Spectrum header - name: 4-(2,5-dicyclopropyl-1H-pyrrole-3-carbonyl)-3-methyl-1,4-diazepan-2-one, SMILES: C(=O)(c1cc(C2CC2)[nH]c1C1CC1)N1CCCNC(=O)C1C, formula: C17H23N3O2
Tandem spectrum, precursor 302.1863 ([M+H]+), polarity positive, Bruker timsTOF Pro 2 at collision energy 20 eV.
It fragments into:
TALL [>30%]: 174.092
MEDIUM [5-30%]: 302.187,146.097,274.192
SHORT [<5%]: 127.087
